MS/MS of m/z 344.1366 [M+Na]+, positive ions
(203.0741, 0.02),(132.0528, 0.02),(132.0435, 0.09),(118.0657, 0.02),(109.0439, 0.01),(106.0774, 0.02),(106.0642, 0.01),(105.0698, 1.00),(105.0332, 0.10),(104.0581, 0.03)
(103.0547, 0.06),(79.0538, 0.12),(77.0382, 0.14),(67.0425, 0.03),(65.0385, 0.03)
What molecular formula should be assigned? C19H19N3O2
Major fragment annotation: 105.0698 C8H9+, 79.0538 C6H7+, 77.0382 C6H5+
Structure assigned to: N-[(4-methylphenyl)methyl]-2-{[(1,2-oxazol-3-yl)methyl]amino}benzamide
Translate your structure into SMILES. Cc1ccc(CNC(=O)c2ccccc2NCc2ccon2)cc1
MS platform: Bruker timsTOF Pro 2
CE: 60 eV
Collision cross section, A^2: 174.9
